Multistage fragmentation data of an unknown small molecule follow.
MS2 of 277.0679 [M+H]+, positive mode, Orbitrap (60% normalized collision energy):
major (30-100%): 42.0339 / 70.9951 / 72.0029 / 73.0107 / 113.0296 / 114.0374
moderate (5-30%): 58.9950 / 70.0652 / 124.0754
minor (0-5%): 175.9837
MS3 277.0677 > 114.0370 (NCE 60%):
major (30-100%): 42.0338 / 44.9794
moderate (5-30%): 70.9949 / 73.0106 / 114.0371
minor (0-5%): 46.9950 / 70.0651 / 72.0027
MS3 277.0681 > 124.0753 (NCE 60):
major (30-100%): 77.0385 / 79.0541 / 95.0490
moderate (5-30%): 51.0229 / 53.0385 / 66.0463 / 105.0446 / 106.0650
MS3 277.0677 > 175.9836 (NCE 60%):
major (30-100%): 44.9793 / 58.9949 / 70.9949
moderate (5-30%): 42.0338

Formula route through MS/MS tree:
C10H17N2O3S2+ -(C5H9NO3S)-> C5H8NS+
C10H17N2O3S2+ -(C5H11NO)-> C5H6NO2S2+
FORMULA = C10H16N2O3S2
SMILES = COC1CCN(S(=O)(=O)c2sc(C)nc2C)C1
